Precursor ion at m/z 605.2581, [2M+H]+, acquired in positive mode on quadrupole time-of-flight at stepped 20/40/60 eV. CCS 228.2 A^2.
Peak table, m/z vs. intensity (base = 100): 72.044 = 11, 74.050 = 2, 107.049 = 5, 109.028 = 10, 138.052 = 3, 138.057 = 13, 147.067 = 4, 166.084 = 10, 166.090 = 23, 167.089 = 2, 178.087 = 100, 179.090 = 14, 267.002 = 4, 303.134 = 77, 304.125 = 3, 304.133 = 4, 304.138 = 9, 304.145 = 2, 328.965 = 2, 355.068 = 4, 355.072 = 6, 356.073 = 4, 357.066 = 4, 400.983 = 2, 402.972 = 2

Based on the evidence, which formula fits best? C16H18N2O4. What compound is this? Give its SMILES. CNC(=O)COc1ccc(CNC(=O)c2ccc(C)o2)cc1.
